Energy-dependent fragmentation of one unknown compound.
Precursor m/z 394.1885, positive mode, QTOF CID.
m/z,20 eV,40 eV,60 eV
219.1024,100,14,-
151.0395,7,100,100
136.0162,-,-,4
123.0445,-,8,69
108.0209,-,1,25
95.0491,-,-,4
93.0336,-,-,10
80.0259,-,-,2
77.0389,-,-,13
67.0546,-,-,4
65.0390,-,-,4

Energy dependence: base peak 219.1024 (C13H15O3+) at low CE -> 151.0395 (C8H7O3+) at high CE.
Which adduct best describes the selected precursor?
[M+H]+
What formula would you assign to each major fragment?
219.1024 C13H15O3+; 151.0395 C8H7O3+; 123.0445 C7H7O2+; 108.0209 C4H2N3O+; 77.0389 C6H5+
Suggest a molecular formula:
C21H23N5O3
2D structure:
COc1ccc(C(=O)Nc2ccnn2-c2ccc(C)nn2)cc1OC1CCCC1
